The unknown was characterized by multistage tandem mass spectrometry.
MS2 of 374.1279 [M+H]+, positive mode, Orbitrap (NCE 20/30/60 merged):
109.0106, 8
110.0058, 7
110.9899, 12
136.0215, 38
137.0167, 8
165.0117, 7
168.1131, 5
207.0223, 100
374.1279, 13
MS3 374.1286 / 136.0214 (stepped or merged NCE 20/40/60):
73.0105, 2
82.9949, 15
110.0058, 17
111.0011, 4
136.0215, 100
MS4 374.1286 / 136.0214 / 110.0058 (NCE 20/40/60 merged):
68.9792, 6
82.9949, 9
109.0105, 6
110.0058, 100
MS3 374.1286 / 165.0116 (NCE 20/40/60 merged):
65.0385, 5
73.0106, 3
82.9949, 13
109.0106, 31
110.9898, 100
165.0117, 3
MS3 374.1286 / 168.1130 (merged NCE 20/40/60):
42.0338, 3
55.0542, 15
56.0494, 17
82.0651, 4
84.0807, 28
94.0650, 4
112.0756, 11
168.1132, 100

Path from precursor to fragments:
C17H20N5O3S+, minus C10H15N3O2 gives C7H5N2OS+
C17H20N5O3S+, minus C9H6N2O2S gives C8H14N3O+
{"formula": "C17H19N5O3S", "smiles": "Cc1noc(C2CCN(C(=O)CCc3nnc(-c4ccsc4)o3)CC2)n1"}
